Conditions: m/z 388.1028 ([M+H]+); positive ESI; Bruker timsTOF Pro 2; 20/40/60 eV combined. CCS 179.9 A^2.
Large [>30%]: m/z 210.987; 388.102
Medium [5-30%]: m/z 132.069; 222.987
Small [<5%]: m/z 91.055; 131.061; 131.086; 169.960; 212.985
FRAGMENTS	222.987 C9H8BrN2+; 210.987 C8H8BrN2+; 132.069 C8H8N2+
FORMULA	C19H22BrN3O
RDBE	10
GROUPS	alcohol; secondary amine; benzene ring; pyridine; imidazole; aryl bromide
SMILES	Cc1cc(Br)cn2c(CNCC(C)(CO)c3ccccc3)cnc12
